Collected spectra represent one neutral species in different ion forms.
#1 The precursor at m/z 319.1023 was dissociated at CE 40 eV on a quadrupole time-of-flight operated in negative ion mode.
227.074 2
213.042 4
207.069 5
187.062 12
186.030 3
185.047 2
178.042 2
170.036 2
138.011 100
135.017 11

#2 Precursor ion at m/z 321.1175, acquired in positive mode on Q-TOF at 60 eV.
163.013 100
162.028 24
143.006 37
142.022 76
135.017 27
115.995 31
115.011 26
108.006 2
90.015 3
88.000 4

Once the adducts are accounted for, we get 320.1096 from 319.1023 as [M-H]-, 320.1102 from 321.1175 as [M+H]+.
formula: C12H15F3N4O3
fragments: from the [M+H]+ precursor, 162.028 C5H3F3N3+; 135.017 C4H2F3N2+
smiles: CCOC(=O)N1CCC(NC(=O)c2nc[nH]c2C(F)(F)F)C1
